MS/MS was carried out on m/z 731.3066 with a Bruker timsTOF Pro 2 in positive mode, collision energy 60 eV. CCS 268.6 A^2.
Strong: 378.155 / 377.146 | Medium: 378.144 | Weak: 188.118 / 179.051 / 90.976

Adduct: [2M+Na]+
Formula: C20H22N2O4
Smiles: COc1ccc(C2CCCCCN2C(=O)c2ccc([N+](=O)[O-])cc2)cc1
